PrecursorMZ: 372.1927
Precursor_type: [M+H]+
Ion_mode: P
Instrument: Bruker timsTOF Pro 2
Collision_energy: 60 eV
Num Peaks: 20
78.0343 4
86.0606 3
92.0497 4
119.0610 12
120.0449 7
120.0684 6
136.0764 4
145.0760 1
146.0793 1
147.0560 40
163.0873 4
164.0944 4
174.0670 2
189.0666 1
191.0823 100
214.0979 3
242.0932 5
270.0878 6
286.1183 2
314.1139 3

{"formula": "C20H25N3O4", "rdbe": "10", "smiles": "CCOc1ccc(OCC)c(NC(=O)c2ccc(N3CCOCC3)nc2)c1"}
